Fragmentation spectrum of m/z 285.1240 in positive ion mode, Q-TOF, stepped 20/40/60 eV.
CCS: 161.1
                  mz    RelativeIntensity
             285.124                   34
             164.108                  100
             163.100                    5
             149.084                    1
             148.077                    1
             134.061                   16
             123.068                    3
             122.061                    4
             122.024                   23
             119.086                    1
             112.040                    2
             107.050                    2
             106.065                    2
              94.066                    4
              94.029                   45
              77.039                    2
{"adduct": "[M+H]+", "neutral_mass": "284.1161", "candidate_formulas": "C16H16N2O3 (+2.2 ppm), C11H17ClN6O (+5.2 ppm), C10H17N6O2P (+5.9 ppm); 32 CHNOPSFCl formulas within 10 ppm", "formula": "C16H16N2O3", "rdbe": "10", "smiles": "Cc1ccc2c(c1)OC(C)CN2C(=O)c1ncccc1O", "name": "2-(2,7-dimethyl-3,4-dihydro-2H-1,4-benzoxazine-4-carbonyl)pyridin-3-ol"}
